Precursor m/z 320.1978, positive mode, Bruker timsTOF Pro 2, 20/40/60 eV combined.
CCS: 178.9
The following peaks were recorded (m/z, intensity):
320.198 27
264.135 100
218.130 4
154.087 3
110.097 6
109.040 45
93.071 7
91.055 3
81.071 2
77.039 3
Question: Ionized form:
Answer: [M+H]+
Question: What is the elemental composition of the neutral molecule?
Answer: C17H25N3O3
Question: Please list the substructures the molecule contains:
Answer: ester; amide; pyrrolidine; pyrazole
Question: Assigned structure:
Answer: CC(C)(C)OC(=O)C12CCCC1CN(C(=O)c1ccnn1C)C2
